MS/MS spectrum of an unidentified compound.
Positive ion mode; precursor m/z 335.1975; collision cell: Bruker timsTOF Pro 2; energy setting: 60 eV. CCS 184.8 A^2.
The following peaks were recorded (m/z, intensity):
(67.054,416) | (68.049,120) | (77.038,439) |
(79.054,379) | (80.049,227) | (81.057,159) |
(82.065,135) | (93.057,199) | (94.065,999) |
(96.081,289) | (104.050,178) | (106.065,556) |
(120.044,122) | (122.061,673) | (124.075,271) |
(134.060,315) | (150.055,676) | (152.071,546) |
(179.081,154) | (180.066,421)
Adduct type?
[M+H]+
Which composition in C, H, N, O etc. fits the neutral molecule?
C18H26N2O4
Elucidated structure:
O=C(c1coc(C2CCOCC2)n1)N1CCOCC(C2CCC2)C1
Compound:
6-cyclobutyl-4-[2-(oxan-4-yl)-1,3-oxazole-4-carbonyl]-1,4-oxazepane
